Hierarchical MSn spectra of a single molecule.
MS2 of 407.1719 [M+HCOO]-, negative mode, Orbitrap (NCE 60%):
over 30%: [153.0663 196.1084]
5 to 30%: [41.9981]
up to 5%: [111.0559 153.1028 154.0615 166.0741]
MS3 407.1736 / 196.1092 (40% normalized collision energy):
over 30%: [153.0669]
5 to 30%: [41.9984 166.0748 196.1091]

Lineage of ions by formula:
C19H24FN4O5-, minus C10H10FNO3 gives C9H14N3O2-
{"formula": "C18H23FN4O3", "smiles": "CCc1ccc(NC(=O)N2CCC3(C2)NC(=O)N(C(C)C)C3=O)cc1F"}
